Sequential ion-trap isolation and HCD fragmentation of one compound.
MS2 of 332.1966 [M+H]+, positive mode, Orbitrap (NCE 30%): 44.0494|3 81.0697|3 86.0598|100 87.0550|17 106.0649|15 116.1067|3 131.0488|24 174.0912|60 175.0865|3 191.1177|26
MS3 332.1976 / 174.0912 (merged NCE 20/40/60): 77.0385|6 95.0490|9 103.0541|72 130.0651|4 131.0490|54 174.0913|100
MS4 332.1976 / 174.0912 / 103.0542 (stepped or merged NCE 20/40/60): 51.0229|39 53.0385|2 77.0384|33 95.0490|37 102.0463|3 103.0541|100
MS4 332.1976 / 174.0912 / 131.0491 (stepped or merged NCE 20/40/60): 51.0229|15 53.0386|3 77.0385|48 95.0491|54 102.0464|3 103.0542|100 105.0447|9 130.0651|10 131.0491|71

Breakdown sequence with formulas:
C18H26N3O3+, minus C7H14N2O2 gives C11H12NO+, minus C3H5NO gives C8H7+
C18H26N3O3+, minus C7H14N2O2 gives C11H12NO+, minus C2H5N gives C9H7O+
Question: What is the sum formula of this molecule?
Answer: C18H25N3O3
Question: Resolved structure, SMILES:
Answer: O=C1CC(c2ccccc2)N(C(=O)NC2CCC(O)CC2)CCN1
